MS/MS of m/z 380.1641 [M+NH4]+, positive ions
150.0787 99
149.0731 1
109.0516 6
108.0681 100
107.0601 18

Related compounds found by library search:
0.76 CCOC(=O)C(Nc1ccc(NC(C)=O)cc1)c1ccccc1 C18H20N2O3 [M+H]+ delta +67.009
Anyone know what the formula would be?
C18H22N2O4S
Determine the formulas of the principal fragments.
150.0787 C8H10N2O+; 108.0681 C6H8N2+; 107.0601 C6H7N2+
Double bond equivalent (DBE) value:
9
Write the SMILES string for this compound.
COc1ccc(C(C)C)cc1S(=O)(=O)Nc1ccc(NC(C)=O)cc1
Which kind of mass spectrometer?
Bruker timsTOF Pro 2
Collision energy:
40 eV
Collision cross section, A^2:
194.9
